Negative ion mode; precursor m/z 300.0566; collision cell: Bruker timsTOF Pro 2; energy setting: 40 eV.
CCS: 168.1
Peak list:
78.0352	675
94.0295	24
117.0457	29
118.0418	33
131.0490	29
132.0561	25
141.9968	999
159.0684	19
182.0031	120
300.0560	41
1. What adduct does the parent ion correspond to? [M-H]-
2. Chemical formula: C13H11N5O2S
3. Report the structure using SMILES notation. O=S(=O)(Nc1ncn(-c2ccccc2)n1)c1cccnc1
